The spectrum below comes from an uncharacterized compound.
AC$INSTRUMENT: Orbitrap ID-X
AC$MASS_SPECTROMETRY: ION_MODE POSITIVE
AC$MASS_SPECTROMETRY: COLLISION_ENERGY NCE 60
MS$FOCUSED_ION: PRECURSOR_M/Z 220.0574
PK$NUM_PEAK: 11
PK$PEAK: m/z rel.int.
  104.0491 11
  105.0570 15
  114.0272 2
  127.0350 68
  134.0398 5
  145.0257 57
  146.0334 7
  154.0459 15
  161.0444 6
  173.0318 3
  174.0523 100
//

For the [M+H]+ case the neutral comes to 220.0574 - 1.0073 = 219.0501 Da.
5 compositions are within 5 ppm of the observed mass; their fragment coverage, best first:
C9H8F3NO2 -2.7 ppm, 97%
C7H5N7O2 -1.6 ppm, 62%
C12H7F2NO +2.5 ppm, 40%
C6H9N3O6 +4.5 ppm, 27%
Second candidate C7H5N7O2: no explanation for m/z 127.0350. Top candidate C9H8F3NO2: C7H5F2+.
We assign C9H8F3NO2, which fits the MS/MS peaks best (-2.7 ppm; RDBE = 5).
MS2 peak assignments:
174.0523 C8H7F3N+, loss of formic acid (or H2O + CO) (CH2O2)
154.0459 C8H6F2N+, loss of CH3FO2
145.0257 C7H4F3+, loss of glycine (C2H5NO2)
127.0350 C7H5F2+, loss of C2H4FNO2
105.0570 C7H7N+, loss of C2H2F3O2
Annotation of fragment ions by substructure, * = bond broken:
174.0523 *CNc1cccc(C(F)(F)F)c1
145.0257 *c1cccc(C(F)(F)F)c1
105.0570 *CNc1cccc(*)c1
Identified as C(=O)(O)CNc1cccc(C(F)(F)F)c1 (molecular formula C9H8F3NO2).
